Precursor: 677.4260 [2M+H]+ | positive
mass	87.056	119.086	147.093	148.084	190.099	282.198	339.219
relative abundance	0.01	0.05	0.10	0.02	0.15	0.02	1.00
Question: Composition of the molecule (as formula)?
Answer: C20H26N4O
Question: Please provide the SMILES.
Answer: n1c(C)ncc2c1CCCC2NC(=O)N(C)Cc1c(C)cccc1C
Question: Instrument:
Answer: Bruker timsTOF Pro 2
Question: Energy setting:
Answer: 20/40/60 eV combined
Question: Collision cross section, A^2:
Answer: 246.9
